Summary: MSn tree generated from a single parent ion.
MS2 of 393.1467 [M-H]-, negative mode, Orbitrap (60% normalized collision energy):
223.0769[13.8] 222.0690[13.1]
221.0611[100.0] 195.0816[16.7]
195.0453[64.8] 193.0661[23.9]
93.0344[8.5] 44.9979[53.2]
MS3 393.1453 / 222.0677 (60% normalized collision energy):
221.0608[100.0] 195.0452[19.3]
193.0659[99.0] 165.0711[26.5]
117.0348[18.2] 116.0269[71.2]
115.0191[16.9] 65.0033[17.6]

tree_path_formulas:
C22H21N2O5-, minus C7H11N2O3 gives C15H10O2-
FORMULA: C22H22N2O5
SMILES: CN(C)CCN1C(=O)C(=O)C(=C(O)c2ccccc2)C1c1ccc2c(c1)OCO2
